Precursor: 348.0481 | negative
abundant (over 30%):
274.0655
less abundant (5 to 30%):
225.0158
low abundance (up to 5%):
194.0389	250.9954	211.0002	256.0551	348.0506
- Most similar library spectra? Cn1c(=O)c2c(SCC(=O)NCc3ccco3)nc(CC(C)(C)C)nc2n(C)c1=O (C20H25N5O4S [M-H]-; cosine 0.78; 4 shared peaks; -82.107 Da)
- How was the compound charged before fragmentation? [M-H]-
- Molecular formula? C15H15N3O3S2
- Annotate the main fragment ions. 250.9954 C10H7N2O2S2-; 225.0158 C9H9N2OS2-
- Which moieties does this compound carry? amide; thioether; furan; thiophene; pyrimidine
- Resolved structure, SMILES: Cc1sc2nc(SCC(=O)NCc3ccco3)[nH]c(=O)c2c1C
- Instrument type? Orbitrap ID-X
- Which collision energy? NCE 30
